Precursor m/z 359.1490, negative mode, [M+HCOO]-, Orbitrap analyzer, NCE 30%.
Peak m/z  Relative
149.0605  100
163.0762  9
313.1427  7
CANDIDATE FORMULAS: C14H22F4O3 (+0.9 ppm), C9H24Cl2N8 (+2.2 ppm), C19H22O4 (-3.2 ppm), C10H24FN4O4P (-3.6 ppm); 17 CHNOPSFCl formulas within 5 ppm
FORMULA: C19H22O4
PRECURSOR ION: C20H23O6-
CLASS: Phenylpropanoids and polyketides > Diarylheptanoids > Linear diarylheptanoids
NP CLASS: Shikimates and Phenylpropanoids; Diarylheptanoids
GROUPS: ketone, phenol, alcohol, benzene ring
NAME: Platyphyllonol
SMILES: O=C(CCc1ccc(O)cc1)CC(O)CCc1ccc(O)cc1
MAIN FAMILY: Betulaceae
